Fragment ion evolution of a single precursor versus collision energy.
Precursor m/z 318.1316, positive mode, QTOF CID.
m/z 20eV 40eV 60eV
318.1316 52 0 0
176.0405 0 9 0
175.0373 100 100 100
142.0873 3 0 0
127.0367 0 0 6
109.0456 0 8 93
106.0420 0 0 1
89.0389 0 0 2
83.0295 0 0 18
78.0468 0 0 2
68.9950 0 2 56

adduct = [M+H]+
fragments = 175.0373 C8H6F3O+, 68.9950 CF3+
formula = C15H18F3NO3
smiles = O1CCN(Cc2ccc(OC(F)(F)F)cc2)C2(CCOC2)C1
name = 6-{[4-(trifluoromethoxy)phenyl]methyl}-2,9-dioxa-6-azaspiro[4.5]decane
